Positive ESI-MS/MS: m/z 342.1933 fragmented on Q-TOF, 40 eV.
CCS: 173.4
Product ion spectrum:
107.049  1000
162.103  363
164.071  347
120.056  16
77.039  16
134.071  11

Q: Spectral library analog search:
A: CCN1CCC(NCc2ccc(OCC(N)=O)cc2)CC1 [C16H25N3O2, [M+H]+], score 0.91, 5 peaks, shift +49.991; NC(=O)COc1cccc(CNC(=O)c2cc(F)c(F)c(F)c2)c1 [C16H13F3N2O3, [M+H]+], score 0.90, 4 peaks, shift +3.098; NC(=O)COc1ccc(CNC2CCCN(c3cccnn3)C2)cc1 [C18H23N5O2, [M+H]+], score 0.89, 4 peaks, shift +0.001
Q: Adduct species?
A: [M+H]+
Q: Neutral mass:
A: 341.1852
Q: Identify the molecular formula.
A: C18H23N5O2
Q: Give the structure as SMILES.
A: NC(=O)COc1ccc(CNCC2CCCN2c2cccnn2)cc1
